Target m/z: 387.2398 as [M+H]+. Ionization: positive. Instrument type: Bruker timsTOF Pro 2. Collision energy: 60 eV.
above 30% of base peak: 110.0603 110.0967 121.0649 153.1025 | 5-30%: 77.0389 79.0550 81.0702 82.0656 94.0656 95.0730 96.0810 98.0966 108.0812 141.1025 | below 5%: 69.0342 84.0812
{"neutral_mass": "386.2318", "candidate_formulas": "C21H30N4O3 (+1.9 ppm), C17H26N10O (+8.8 ppm), C18H32ClFN6 (-9.3 ppm); 51 CHNOPSFCl formulas within 10 ppm", "formula": "C21H30N4O3", "fragments": "153.1025 C8H13N2O+; 121.0649 C8H9O+; 110.0967 C7H12N+; 110.0603 C6H8NO+; 82.0656 C5H8N+", "diagnostic_ions": "77.0389 = phenyl", "rdbe": "9", "smiles": "Cc1nc(CN2CCC(CNC(=O)NCc3cccc(CO)c3)CC2)oc1C"}
